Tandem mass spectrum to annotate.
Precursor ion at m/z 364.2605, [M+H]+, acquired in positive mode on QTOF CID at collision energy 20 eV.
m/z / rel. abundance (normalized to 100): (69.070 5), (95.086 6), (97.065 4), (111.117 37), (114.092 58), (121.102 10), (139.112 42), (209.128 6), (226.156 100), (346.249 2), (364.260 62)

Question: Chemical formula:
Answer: C20H33N3O3
Question: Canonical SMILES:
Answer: CC1CCCC(CC(=O)NC(c2nc(C(C)C)no2)C2CCOCC2)C1
